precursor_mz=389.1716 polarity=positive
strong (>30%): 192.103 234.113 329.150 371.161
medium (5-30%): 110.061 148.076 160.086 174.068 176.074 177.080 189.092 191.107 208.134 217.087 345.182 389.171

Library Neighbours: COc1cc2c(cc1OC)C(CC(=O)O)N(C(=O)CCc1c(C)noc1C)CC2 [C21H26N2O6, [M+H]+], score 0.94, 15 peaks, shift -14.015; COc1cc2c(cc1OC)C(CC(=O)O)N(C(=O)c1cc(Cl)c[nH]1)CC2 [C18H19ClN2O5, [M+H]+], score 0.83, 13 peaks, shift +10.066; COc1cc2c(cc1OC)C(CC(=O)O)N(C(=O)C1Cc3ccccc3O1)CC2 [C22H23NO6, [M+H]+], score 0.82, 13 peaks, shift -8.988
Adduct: [M+H]+
Candidate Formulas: C20H24N2O6 (+2.3 ppm), C13H27ClF2N6OS (+5.0 ppm), C12H25FN4O9 (+9.7 ppm); 108 CHNOPSFCl formulas within 10 ppm
Formula: C20H24N2O6
Precursor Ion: C20H25N2O6+
Smiles: COc1cc2c(cc1OC)C(CC(=O)O)N(C(=O)Cc1c(C)noc1C)CC2
Instrument: Bruker timsTOF Pro 2
Collision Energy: 20/40/60 eV combined
Ccs: 195.8
